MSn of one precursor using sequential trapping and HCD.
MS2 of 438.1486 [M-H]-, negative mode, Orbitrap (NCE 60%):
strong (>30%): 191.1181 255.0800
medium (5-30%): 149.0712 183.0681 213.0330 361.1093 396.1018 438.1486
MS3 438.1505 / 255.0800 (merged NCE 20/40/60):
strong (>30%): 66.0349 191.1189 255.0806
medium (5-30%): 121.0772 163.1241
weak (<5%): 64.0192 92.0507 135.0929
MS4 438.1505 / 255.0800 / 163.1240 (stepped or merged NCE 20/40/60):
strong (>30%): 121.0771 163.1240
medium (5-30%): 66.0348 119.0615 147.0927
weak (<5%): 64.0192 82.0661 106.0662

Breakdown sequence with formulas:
C23H24N3O4S-, minus C12H9NO gives C11H15N2O3S-, minus CO3S gives C10H15N2-
Question: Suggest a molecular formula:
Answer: C23H25N3O4S
Question: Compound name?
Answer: 1-OXO-N-(4-PHENOXYPHENYL)-2-(PROPAN-2-YL)-1H,2H,3H,4H,5H-PYRROLO[1,2-A][1,4]DIAZEPINE-8-SULFONAMIDE
Question: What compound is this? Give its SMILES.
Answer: CC(C)N1CCCn2cc(S(=O)(=O)Nc3ccc(Oc4ccccc4)cc3)cc2C1=O
